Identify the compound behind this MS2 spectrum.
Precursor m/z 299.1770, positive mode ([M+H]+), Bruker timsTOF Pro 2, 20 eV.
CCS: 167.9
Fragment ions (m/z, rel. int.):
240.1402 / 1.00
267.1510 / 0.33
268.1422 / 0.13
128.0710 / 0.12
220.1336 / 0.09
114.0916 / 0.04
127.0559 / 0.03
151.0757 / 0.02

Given [M+H]+, one obtains M = 299.1770 - 1.0073 = 298.1697 Da.
Within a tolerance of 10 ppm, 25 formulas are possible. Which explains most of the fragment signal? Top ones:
C15H23FN2O3 +1.5 ppm, 93%
C9H24FN6O2P +5.0 ppm, 71%
C8H20F2N8O2 +6.7 ppm, 72%
Fragments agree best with C15H23FN2O3, which has 5 rings plus double bonds and a +1.5 ppm error.
So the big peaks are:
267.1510 C14H20FN2O2+, loss of methanol (CH4O)
240.1402 C13H19FNO2+, loss of C2H5NO
220.1336 C13H18NO2+, loss of C2H6FNO
128.0710 C6H10NO2+, loss of C9H14FNO
114.0916 C6H12NO+, loss of C9H12FNO2
This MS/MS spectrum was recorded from CNC(=O)C1(COC)CCCN1C(=O)C(F)=C1CCCC1, which has the formula C15H23FN2O3.
Note: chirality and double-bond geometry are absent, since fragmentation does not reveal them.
